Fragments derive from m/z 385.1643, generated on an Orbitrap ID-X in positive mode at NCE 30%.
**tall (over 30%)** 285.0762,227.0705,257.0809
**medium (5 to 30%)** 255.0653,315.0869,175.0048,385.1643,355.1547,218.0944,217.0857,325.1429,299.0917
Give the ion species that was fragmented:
[M+H]+
Based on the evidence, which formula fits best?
C22H24O6
Compound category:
Tannins / Hydrolyzable tannins
Natural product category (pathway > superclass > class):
Shikimates and Phenylpropanoids > Lignans > Dibenzocyclooctadienes lignans
Exam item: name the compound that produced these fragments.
Schizandrin C
Propose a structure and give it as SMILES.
COc1c2c(cc3c1-c1c(cc4c(c1OC)OCO4)CC(C)C(C)C3)OCO2
